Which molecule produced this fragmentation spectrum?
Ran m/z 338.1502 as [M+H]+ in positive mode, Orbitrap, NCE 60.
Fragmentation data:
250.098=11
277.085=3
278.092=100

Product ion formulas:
278.092 C16H12N3O2+, 250.098 C15H12N3O+
What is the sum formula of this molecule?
C19H19N3O3
Sum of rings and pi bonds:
12
What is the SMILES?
C(C)(C)OC(=O)c1cnc2nc(C)ccc2c1Nc1ccc(O)cc1
What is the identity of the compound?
PROPAN-2-YL 4-[(4-HYDROXYPHENYL)AMINO]-7-METHYL-1,8-NAPHTHYRIDINE-3-CARBOXYLATE
